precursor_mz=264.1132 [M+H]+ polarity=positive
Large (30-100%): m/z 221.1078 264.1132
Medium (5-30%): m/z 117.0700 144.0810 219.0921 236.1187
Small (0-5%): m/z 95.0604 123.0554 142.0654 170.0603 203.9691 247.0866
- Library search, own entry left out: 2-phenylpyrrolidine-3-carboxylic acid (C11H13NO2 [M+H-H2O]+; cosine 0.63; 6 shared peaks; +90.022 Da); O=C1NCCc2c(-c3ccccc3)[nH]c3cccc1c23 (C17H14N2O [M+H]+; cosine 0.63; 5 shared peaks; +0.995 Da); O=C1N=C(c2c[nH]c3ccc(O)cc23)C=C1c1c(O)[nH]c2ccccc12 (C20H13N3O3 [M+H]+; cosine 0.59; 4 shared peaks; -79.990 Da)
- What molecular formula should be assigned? C16H13N3O
- Formula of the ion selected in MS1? C16H14N3O+
- SMILES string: c1(-n2[nH]c3c(c2=O)-c2ccccc2CC3)ccccn1
- So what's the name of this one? DMT1 blocker 2
- Instrument: Orbitrap ID-X
- Energy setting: NCE 20
